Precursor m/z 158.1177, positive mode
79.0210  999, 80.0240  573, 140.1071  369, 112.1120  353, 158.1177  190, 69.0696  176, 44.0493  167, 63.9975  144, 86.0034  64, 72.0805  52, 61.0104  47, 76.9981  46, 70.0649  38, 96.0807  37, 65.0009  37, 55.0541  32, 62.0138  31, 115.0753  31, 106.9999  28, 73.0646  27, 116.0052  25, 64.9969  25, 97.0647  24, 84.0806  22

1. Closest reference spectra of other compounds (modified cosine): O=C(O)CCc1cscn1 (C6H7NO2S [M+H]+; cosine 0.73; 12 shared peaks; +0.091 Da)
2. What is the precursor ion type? [M+H]+
3. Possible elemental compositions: C8H15NO2 (+0.9 ppm)
4. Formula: C8H15NO2
5. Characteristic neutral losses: H2O (water) to 140.1071; CH2O2 (formic acid (or H2O + CO)) to 112.1120
6. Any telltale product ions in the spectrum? 84.0806 = tetrahydropyridinium (piperidine type)
7. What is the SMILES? CC1CCC(C(=O)O)C(C)N1
8. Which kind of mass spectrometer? Orbitrap ID-X
9. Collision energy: NCE 30
